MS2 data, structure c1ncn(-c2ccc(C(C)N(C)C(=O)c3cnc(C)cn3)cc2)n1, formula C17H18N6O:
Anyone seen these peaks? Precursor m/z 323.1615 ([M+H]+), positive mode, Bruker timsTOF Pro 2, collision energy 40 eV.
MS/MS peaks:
{mass:91.055 h:0.046 ion:C7H7+; mass:93.045 h:0.066 ion:C5H5N2+; mass:95.061 h:0.120 ion:C5H7N2+; mass:117.057 h:0.039; mass:118.065 h:0.163; mass:128.050 h:0.207; mass:131.061 h:0.278; mass:134.072 h:0.075 ion:C7H8N3+; mass:145.076 h:0.917; mass:152.082 h:0.046 ion:C7H10N3O+; mass:160.087 h:0.104 ion:C9H10N3+; mass:172.087 h:1.000 ion:C10H10N3+; mass:173.094 h:0.521; mass:187.098 h:0.084 ion:C10H11N4+; mass:201.113 h:0.063 ion:C11H13N4+}
CCS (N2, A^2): 191.4
